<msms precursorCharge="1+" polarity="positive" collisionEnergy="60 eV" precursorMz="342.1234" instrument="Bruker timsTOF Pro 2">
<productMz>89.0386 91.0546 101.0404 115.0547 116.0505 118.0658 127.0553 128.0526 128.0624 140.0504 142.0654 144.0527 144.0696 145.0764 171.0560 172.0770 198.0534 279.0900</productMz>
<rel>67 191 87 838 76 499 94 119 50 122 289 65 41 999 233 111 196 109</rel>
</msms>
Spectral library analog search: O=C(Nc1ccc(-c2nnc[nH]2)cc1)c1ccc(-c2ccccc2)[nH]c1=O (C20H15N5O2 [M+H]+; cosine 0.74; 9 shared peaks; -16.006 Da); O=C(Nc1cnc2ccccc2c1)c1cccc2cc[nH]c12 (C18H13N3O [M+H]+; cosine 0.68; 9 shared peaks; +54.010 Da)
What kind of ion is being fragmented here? [M+H]+
Which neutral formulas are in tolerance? C21H15N3O2 (-0.9 ppm), C11H21FN3O6P (+2.7 ppm), C11H16FN9OS (-6.2 ppm), C19H14F3N3 (+6.3 ppm), C11H22ClFN5O2P (-6.6 ppm); 63 CHNOPSFCl formulas within 10 ppm
Formula: C21H15N3O2
What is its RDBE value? 16
Assigned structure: c1cc(C(=O)Nc2cnc3ccccc3c2)c(=O)[nH]c1-c1ccccc1
